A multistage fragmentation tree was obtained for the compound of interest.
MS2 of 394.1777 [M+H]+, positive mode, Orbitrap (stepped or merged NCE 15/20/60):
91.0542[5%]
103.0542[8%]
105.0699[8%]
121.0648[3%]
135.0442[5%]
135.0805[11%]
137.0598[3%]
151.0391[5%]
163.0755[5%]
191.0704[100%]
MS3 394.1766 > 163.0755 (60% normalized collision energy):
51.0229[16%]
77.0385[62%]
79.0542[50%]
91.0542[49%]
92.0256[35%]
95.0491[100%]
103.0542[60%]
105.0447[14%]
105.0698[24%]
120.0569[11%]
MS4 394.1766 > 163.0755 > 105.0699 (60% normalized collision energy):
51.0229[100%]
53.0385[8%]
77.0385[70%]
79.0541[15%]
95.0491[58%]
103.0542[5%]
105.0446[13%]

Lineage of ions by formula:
C22H24N3O4+ -(C12H13N3O2)-> C10H11O2+ -(C2H2O2)-> C8H9+
1. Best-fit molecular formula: C22H23N3O4
2. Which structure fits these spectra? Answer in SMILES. C=CCOc1cc(OC)ccc1C(=O)NC(C)c1nc(Cc2ccccc2)no1
